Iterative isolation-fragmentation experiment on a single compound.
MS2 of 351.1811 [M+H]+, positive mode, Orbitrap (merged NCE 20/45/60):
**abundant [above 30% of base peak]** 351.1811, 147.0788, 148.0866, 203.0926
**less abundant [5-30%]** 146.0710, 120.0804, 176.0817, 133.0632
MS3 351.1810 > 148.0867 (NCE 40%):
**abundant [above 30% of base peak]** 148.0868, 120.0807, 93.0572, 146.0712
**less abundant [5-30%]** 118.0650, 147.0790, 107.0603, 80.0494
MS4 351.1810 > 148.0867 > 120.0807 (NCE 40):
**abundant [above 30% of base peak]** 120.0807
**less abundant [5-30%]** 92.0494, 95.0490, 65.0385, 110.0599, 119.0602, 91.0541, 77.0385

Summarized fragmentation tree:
C20H23N4O2+ -(C12H13NO2)-> C8H10N3+ -(N2)-> C8H10N+
What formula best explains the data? C20H22N4O2
Annotated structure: Cc1cc(C(=O)N2CCC(CO)(c3ccccc3)C2)c2c(C)[nH]nc2n1
